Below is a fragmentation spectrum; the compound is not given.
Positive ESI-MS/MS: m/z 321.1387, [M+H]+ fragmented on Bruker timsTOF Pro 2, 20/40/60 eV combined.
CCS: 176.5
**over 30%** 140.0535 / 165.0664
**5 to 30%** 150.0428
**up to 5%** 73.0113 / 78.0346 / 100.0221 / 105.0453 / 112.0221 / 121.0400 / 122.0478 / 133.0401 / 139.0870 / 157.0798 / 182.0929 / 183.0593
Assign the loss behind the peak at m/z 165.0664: C7H12N2S. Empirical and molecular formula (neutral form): C15H20N4O2S. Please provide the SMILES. COc1ccc(NC(=O)NC(C)(C)c2nc(C)cs2)c(C)n1.
